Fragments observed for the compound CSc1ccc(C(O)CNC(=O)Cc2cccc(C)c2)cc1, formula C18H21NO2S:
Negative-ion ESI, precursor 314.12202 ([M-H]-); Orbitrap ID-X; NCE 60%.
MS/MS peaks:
# BIG PEAKS (>30%)
41.99800 [CNO-] 137.00591 [C7H5OS-] 164.01678 [C8H6NOS-]
# MID-SIZE PEAKS (5-30%)
63.96188 64.96967 84.00843 [C3H2NO2-] 105.07030 [C8H9-] 108.00315 [C6H4S-] 109.01099 [C6H5S-] 131.04958 [C9H7O-] 165.02441 [C8H7NOS-]
